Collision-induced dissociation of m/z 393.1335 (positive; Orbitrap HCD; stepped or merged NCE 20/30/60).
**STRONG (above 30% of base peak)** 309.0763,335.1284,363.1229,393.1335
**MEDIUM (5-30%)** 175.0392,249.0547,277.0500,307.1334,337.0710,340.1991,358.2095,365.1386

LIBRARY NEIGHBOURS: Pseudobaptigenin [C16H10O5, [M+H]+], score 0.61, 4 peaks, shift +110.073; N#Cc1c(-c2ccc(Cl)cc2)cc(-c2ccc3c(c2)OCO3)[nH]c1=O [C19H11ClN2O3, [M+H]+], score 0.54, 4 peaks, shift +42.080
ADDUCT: [M+H-H2O]+
FORMULA: C23H22O7
FRAGMENTS: 365.1386 C22H21O5+; 363.1229 C22H19O5+; 337.0710 C19H13O6+; 335.1284 C21H19O4+; 309.0763 C18H13O5+; 307.1334 C20H19O3+; 277.0500 C17H9O4+; 249.0547 C16H9O3+
CLASS: Phenylpropanoids and polyketides > Isoflavonoids > Rotenoids
NP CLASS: Shikimates and Phenylpropanoids; Isoflavonoids; Rotenoids
NAME: Usararotenoid C
SMILES: COc1ccc2c(c1CC=C(C)C)OC1COc3cc4c(cc3C1(O)C2=O)OCO4
